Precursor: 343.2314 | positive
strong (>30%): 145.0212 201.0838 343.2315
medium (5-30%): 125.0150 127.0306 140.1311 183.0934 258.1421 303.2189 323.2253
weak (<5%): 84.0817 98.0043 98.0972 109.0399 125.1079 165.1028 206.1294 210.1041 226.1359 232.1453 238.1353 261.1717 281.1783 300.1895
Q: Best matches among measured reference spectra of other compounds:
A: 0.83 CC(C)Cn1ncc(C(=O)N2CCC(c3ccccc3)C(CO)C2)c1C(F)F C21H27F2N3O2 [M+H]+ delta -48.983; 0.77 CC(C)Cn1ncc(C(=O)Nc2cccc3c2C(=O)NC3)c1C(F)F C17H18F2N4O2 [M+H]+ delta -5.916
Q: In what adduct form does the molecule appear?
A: [M+H]+
Q: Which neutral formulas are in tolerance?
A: C17H28F2N4O (+2.9 ppm), C10H31N8O3P (-4.5 ppm), C20H27FN4 (+6.3 ppm); 17 CHNOPSFCl formulas within 10 ppm
Q: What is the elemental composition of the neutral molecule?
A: C17H28F2N4O
Q: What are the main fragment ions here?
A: 323.2253 C17H28FN4O+, 303.2189 C17H27N4O+, 258.1421 C12H18F2N3O+, 201.0838 C9H11F2N2O+, 183.0934 C9H12FN2O+, 145.0212 C5H3F2N2O+, 127.0306 C5H4FN2O+, 125.0150 C5H2FN2O+
Q: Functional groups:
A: amide; tertiary amine; pyrazole
Q: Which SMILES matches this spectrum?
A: CC(C)Cn1cc(C(F)F)c(C(=O)N2CCCN(C(C)C)CC2)n1
Q: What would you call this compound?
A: 1-[4-(difluoromethyl)-1-(2-methylpropyl)-1H-pyrazole-3-carbonyl]-4-(propan-2-yl)-1,4-diazepane
Q: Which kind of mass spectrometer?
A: Bruker timsTOF Pro 2
Q: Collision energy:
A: stepped 20/40/60 eV
Q: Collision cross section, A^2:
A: 180.3
